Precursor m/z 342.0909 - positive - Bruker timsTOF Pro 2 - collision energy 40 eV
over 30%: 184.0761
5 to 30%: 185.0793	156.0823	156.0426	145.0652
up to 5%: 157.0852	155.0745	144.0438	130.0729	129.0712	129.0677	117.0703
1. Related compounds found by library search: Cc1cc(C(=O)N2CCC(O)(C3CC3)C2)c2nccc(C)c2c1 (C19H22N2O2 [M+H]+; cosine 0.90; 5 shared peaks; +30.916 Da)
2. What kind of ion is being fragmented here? [M+H]+
3. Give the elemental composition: C17H15N3O3S
4. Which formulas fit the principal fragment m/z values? 184.0761 C12H10NO+; 156.0823 C11H10N+
5. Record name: 2-({[1-(prop-2-en-1-yl)-1H-indol-3-yl]formamido}methyl)-1,3-thiazole-4-carboxylic acid
6. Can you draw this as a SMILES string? C=CCn1cc(C(=O)NCc2nc(C(=O)O)cs2)c2ccccc21
